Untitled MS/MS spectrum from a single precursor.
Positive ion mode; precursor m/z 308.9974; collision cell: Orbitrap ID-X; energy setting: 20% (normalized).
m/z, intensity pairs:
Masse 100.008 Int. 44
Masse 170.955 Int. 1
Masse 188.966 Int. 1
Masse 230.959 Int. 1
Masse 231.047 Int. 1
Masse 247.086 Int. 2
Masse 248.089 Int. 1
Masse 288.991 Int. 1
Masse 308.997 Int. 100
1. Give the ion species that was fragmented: [M+H]+
2. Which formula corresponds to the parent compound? C10H7F3N2O2S2
3. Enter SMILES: O=S(=O)(Nc1nccs1)c1cccc(C(F)(F)F)c1
